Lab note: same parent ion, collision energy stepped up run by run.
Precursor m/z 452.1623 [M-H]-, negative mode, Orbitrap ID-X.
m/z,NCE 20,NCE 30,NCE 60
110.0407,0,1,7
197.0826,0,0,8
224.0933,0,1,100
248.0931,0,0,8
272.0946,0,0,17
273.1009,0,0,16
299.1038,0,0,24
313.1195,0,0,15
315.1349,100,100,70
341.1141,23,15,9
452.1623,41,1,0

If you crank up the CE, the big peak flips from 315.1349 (C18H15N6-) to 224.0933 (C12H10N5-).
fragments	341.1141 C19H13N6O-, 315.1349 C18H15N6-, 313.1195 C18H13N6-, 299.1038 C17H11N6-, 224.0933 C12H10N5-
formula	C25H20FN7O
smiles	c1c(-c2ccc3c(Nc4cccc(NC(=O)Nc5cccc(F)c5)c4)ncnc3c2)cnn1C
name	SP-96
